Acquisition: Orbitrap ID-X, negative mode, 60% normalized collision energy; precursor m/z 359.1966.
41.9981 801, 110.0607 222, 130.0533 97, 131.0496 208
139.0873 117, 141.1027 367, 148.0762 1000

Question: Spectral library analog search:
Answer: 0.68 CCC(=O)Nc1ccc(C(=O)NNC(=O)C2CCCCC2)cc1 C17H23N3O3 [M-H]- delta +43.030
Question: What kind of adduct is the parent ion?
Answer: [M-H]-
Question: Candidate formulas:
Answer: C20H31ClF2O (+2.0 ppm), C11H27F3N8S (+2.0 ppm), C20H28N2O4 (-2.9 ppm), C18H27F3N2O2 (+3.9 ppm); 20 CHNOPSFCl formulas within 5 ppm
Question: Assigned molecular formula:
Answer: C20H28N2O4
Question: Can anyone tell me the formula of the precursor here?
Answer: C20H27N2O4-
Question: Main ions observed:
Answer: 148.0762 C9H10NO-; 141.1027 C7H13N2O-; 41.9981 CNO-
Question: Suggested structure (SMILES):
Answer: CC(C)N(C)C(=O)C1CCN(C(=O)CCc2ccc(C(=O)O)cc2)CC1
